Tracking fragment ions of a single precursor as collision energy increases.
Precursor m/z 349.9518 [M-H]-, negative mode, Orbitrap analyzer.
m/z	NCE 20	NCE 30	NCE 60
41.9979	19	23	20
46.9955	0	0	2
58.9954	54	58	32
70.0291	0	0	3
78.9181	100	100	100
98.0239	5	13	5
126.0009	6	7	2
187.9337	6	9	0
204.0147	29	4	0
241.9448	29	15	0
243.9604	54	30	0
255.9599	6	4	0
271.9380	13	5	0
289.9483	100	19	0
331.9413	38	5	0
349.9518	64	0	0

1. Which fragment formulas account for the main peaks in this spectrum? 331.9413 C11H11BrNO2S2-; 289.9483 C9H9BrNO3S-; 271.9380 C9H7BrNO2S-; 243.9604 C8H7BrNO3-; 241.9448 C8H5BrNO3-; 204.0147 C7H10NO2S2-; 98.0239 C4H4NO2-; 78.9181 Br-
2. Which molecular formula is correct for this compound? C11H14BrNO3S2
3. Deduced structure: c1cc(C(=O)NCC2(O)CSCCSC2)oc1Br
